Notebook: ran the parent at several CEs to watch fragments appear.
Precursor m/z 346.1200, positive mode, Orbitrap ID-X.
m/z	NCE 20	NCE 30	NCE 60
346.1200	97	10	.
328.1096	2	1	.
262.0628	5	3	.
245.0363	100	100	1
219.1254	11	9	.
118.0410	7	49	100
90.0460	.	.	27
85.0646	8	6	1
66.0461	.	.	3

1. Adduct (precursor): [M+H]+
2. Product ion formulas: 245.0363 C14H10ClO2+, 219.1254 C13H17NO2+, 90.0460 C7H6+
3. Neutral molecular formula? C19H20ClNO3
4. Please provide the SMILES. O=C(NCC1CCCO1)c1ccc(COc2ccc(Cl)cc2)cc1
